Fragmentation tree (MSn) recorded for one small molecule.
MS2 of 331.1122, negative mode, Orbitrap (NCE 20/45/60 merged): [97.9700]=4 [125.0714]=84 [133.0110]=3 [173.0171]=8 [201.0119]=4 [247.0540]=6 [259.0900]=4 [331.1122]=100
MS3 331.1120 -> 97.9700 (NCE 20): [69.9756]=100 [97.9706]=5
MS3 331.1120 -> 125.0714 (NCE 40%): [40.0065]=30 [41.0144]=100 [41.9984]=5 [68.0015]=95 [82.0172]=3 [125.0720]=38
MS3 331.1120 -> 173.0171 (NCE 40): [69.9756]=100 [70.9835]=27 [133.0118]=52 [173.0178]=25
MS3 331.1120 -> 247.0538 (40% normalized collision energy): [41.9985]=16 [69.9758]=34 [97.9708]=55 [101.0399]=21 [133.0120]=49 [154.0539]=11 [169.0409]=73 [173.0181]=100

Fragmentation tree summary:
C17H19N2O3S- -(C8H14O3)-> C9H5N2S-
C17H19N2O3S- -(C5H8O)-> C12H11N2O2S-
What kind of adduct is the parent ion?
[M-H]-
Molecular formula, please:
C17H20N2O3S
SMILES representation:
O(CC)C(=O)c1sc(NC(=O)CCCC)nc1-c1ccccc1
